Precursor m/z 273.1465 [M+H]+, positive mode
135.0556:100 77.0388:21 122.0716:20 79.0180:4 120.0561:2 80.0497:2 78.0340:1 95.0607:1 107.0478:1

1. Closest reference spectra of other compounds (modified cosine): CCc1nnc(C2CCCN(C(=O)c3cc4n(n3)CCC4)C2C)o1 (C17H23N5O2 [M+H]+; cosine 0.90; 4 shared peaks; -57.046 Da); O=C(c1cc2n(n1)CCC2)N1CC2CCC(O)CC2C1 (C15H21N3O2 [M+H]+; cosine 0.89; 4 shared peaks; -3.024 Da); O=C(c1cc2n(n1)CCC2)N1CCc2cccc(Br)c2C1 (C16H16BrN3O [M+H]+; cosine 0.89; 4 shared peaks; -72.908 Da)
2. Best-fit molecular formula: C13H16N6O
3. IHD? 9
4. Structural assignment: O=C(NC1CCCn2ncnc21)c1cc2n(n1)CCC2
5. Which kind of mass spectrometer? Bruker timsTOF Pro 2
6. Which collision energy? 60 eV
7. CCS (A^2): 164.4
